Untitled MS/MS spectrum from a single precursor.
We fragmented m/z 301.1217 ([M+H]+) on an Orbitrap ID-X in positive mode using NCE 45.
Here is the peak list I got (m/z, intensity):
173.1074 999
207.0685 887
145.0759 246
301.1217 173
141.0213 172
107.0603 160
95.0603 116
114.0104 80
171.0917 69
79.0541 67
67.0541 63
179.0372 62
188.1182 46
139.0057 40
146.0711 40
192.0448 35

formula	C16H17ClN4
smiles	Clc1cnccc1N1CCC2CN(c3ccccn3)CC21
